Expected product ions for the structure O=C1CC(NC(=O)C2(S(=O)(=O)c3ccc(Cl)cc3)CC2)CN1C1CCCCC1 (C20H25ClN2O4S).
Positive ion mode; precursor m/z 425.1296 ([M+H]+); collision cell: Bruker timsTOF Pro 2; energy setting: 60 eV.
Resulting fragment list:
{"data": [[83.086,0.04,"C6H11+"],[84.045,1.00,"C4H6NO+"],[111.000,0.13,"C6H4Cl+"],[115.055,0.05],[116.063,0.08],[138.995,0.56],[166.124,0.10,"C10H16NO+"]]}
CCS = 200.0
